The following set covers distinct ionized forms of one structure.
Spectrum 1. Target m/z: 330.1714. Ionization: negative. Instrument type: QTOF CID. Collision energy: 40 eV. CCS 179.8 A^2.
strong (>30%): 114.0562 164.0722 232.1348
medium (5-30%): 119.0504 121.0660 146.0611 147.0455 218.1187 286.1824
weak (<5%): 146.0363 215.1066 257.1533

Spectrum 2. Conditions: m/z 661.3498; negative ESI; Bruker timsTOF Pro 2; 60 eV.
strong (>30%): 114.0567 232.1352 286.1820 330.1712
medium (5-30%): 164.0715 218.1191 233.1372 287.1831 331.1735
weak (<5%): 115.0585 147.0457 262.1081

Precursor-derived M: 331.1787 from 330.1714 as [M-H]-; 331.1785 from 661.3498 as [2M-H]-.
Anyone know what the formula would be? C19H25NO4. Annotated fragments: from the [M-H]- precursor, 286.1824 C18H24NO2-, 232.1348 C14H18NO2-, 218.1187 C13H16NO2-, 164.0722 C9H10NO2-, 114.0562 C5H8NO2-. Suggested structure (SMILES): O=C(O)C1CCN(C(=O)CCc2cccc(OC3CCCC3)c2)C1.
